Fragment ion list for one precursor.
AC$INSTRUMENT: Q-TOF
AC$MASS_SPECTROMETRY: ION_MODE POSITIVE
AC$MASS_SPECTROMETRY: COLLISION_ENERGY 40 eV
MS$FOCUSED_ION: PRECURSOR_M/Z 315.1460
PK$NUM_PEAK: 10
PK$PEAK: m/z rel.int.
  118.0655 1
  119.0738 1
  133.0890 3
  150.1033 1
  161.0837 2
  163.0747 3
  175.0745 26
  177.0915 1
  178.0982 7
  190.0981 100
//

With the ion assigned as [M+H]+, the free molecule has mass 315.1460 - 1.0073 = 314.1387.
Of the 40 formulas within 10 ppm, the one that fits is C16H18N4O3 (+2.7 ppm, RDBE 10).
Annotated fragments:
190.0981 C10H12N3O+, loss of C6H7NO2
178.0982 C9H12N3O+, loss of C7H7NO2
Candidate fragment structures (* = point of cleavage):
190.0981 *Cc1c(C)nc2c(c1C)c(=O)[nH]n2C
178.0982 *c1c(C)nc2c(c1C)c(=O)[nH]n2C
Our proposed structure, c1ccoc1CC(=O)NCc1c(C)nc2c(c1C)c(=O)[nH]n2C, matches the formula C16H18N4O3.
